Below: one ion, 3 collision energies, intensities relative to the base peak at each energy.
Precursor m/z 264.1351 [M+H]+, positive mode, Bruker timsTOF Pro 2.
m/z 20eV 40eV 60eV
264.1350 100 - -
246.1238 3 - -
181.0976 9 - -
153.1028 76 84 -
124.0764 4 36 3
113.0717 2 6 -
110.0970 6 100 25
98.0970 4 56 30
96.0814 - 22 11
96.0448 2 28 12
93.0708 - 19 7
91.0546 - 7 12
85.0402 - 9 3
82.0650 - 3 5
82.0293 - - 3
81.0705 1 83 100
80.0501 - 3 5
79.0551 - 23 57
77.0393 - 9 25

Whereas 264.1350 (C13H18N3O3+) is the most intense fragment under gentle conditions, 81.0705 (C6H9+) prevails under harsh ones.
Assign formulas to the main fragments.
153.1028 C8H13N2O+; 124.0764 C7H10NO+; 110.0970 C7H12N+; 98.0970 C6H12N+; 96.0814 C6H10N+; 96.0448 C5H6NO+; 93.0708 C7H9+; 91.0546 C7H7+
Which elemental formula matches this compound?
C13H17N3O3
Translate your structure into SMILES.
Cc1cc(CN2C(=O)NC3(CCCCC3)C2=O)no1
